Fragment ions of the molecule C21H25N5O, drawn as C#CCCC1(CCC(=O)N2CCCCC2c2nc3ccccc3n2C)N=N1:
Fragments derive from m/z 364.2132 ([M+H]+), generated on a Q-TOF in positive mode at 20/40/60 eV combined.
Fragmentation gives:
strong (>30%): 84.0815 133.0766
medium (5-30%): 92.0503 147.0922 199.1236 216.1499 253.1342 336.2077
weak (<5%): 70.0659 77.0393 157.0766 170.0843 171.0917 183.0923 185.1076 364.2139
